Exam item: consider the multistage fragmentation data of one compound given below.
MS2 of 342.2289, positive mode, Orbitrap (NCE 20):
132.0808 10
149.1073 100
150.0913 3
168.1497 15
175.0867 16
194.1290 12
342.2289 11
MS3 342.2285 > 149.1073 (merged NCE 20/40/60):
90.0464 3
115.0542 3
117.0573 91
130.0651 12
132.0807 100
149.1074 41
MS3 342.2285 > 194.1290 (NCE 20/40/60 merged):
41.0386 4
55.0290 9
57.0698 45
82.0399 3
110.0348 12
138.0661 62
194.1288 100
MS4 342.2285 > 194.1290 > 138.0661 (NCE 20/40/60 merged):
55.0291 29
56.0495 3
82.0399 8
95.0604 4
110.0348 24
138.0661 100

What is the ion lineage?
C19H28N5O+ -(C10H15N3O)-> C9H13N2+
C19H28N5O+ -(C9H12N2)-> C10H16N3O+ -(C4H8)-> C6H8N3O+
1. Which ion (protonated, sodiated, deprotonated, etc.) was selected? [M+H]+
2. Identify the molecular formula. C19H27N5O
3. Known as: 3-[5-ethyl-1-(2-methylpropyl)-1H-pyrazol-4-yl]-1-[(8S)-5,6,7,8-tetrahydroquinolin-8-yl]urea
4. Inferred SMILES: CCc1c(NC(=O)NC2CCCc3cccnc32)cnn1CC(C)C
